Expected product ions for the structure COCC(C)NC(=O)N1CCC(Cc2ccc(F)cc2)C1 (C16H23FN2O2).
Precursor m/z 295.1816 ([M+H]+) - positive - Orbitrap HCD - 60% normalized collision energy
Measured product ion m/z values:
short:
148.068, 141.065, 133.044, 115.054, 85.039, 72.044, 56.049, 55.054
medium:
163.091, 161.076, 146.052, 123.060, 86.060
tall:
135.060, 109.044
